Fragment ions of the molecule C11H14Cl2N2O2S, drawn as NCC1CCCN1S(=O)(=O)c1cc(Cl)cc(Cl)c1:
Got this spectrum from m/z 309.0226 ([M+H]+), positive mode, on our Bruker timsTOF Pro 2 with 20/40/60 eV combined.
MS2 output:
[291.997 : 100 (C11H12Cl2NO2S+) / 144.961 : 79 (C6H3Cl2+) / 309.023 : 35 (C11H15Cl2N2O2S+) / 237.950 : 22 (C7H6Cl2NO2S+) / 208.923 : 19 (C6H3Cl2O2S+) / 108.984 : 19 (C6H2Cl+) / 172.967 : 16 / 84.081 : 5 (C5H10N+) / 82.065 : 3 (C5H8N+) / 83.073 : 2 (C5H9N+)]
Collision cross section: 171.1
